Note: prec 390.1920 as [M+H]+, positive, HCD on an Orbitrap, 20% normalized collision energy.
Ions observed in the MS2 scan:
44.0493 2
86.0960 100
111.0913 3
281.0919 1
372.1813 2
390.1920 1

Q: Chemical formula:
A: C22H23N5O2
Q: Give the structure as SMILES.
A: CC(C)CC(N)c1noc(-c2nn(Cc3ccccc3)c(=O)c3ccccc23)n1
Q: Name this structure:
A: 4-[3-(1-amino-3-methylbutyl)-1,2,4-oxadiazol-5-yl]-2-benzyl-1,2-dihydrophthalazin-1-one
